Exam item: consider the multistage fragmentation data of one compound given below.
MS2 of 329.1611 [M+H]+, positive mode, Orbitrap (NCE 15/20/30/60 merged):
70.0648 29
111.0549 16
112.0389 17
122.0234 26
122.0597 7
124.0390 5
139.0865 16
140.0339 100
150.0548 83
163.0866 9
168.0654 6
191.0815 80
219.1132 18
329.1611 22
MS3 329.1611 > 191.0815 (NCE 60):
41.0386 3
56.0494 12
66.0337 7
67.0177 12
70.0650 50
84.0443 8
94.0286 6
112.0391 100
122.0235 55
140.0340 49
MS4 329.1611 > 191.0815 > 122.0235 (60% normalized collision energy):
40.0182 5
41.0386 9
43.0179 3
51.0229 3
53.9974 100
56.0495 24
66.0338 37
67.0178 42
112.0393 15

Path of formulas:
C17H21N4O3+ -(C7H10N2O)-> C10H11N2O2+ -(C4H7N)-> C6H4NO2+
{"formula": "C17H20N4O3", "smiles": "CCOc1ncccc1C(=O)N1CCC(Oc2ccc(C)nn2)C1"}
